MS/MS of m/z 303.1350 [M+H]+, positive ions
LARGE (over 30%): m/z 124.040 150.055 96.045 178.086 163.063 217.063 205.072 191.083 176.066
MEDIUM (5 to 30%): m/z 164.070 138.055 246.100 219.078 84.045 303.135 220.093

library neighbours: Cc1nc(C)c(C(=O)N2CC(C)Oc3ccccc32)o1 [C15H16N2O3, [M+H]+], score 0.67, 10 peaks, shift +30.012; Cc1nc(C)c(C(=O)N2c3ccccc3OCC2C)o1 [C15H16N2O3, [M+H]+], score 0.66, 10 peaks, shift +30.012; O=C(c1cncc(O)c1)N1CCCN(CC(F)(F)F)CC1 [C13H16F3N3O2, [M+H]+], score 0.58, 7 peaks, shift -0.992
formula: C16H18N2O4
precursor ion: C16H19N2O4+
fragments: 150.055 C8H8NO2+; 124.040 C6H6NO2+; 96.045 C5H6NO+
smiles: COc1ccc2c(c1)N(C(=O)c1oc(C)nc1C)CC(C)O2
name: 4-(2,4-dimethyl-1,3-oxazole-5-carbonyl)-6-methoxy-2-methyl-3,4-dihydro-2H-1,4-benzoxazine
instrument: Bruker timsTOF Pro 2
collision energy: 40 eV
ccs: 170.3
